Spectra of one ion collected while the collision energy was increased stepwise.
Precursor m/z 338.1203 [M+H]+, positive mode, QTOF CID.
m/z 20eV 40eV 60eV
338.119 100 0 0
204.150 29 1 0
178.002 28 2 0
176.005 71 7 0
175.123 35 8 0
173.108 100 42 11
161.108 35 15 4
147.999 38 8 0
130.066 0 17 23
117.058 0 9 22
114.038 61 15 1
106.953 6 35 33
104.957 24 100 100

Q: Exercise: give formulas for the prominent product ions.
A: 204.150 C12H18N3+; 176.005 C5H7ClN3S+; 175.123 C11H15N2+; 173.108 C11H13N2+; 161.108 C10H13N2+; 130.066 C9H8N+; 117.058 C8H7N+
Q: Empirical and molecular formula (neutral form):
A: C15H20ClN5S
Q: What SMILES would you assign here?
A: CN(Cc1nnsc1Cl)CC1CCN(C)C1c1cccnc1
